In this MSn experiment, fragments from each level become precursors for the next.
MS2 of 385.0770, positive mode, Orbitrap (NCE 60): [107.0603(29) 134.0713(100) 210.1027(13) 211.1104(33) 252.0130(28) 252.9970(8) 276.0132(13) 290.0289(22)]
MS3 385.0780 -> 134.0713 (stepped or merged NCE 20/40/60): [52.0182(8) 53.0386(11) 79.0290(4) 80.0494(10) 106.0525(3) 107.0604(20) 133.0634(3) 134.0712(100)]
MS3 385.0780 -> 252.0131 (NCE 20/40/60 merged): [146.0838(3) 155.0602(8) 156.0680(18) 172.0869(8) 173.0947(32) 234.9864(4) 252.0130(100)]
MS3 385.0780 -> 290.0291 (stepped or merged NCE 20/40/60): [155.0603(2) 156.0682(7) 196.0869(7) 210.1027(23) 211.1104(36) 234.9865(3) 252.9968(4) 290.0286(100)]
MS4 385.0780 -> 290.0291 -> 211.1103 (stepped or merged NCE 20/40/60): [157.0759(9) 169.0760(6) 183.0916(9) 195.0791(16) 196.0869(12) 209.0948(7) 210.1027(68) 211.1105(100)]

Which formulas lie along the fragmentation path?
C17H18BrN6+ -(C10H10BrN3)-> C7H8N3+
C17H18BrN6+ -(C7H7N3)-> C10H11BrN3+
C17H18BrN6+ -(C4H5N3)-> C13H13BrN3+ -(Br)-> C13H13N3+
{"adduct": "[M+H]+", "formula": "C17H17BrN6", "smiles": "Cc1nc2nc(NC3CN(c4cnccn4)C3)ccc2c(C)c1Br"}
